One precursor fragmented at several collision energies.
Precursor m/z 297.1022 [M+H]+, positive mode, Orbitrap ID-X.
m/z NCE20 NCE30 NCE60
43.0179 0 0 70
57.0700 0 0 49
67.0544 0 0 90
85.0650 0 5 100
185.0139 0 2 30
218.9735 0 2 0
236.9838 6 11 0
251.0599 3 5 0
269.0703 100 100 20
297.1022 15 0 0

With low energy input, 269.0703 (C10H13N4O3S+) is the prominent product ion; with high energy input, 85.0650 (C5H9O+) is.
Formula	C12H16N4O3S
Smiles	CCOC(=O)c1ncn2nc(NCC3CCCO3)sc12
